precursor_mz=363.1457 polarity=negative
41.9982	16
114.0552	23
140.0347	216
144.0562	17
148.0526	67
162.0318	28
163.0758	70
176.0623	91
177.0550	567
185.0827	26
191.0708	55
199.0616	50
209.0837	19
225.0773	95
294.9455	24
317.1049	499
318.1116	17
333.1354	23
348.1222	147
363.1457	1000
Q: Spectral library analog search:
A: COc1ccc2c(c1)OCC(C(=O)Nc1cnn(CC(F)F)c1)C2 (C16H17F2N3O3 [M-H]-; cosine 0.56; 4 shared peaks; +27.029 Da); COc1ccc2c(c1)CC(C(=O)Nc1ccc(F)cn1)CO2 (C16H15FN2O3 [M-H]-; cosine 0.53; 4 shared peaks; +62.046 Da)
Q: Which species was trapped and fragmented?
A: [M-H]-
Q: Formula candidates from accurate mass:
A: C10H18F2N10O3 (-0.5 ppm), C20H20N4O3 (-1.5 ppm), C19H24O7 (+2.1 ppm), C15H23F3N4OS (-4.1 ppm), C15H29ClF3O2P (-4.4 ppm); 41 CHNOPSFCl formulas within 5 ppm
Q: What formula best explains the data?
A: C20H20N4O3
Q: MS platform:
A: Orbitrap ID-X
Q: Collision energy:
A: 20% (normalized)
